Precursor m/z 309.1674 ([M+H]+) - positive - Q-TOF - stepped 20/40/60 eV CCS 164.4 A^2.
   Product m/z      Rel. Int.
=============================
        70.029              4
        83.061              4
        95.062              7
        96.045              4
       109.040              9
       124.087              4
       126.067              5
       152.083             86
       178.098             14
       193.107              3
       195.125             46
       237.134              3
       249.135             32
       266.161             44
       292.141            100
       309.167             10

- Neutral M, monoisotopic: 308.1597
- Identify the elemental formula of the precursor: C13H21N6O3+
- Propose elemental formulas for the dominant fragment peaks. 292.141 C13H18N5O3+; 266.161 C12H20N5O2+; 249.135 C12H17N4O2+; 195.125 C9H15N4O+; 152.083 C7H10N3O+
- What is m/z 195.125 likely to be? C9H15N4O+
- Neutral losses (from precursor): H3N (ammonia) to 292.141, CHNO (isocyanic acid) to 266.161
- what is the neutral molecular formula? C13H20N6O3
- Degrees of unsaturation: 7
- What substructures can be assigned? amide; methoxy; aniline nitrogen; urea; piperazine; pyrimidine
- What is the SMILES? COc1ccnc(N2CCN(C(=O)CCNC(N)=O)CC2)n1
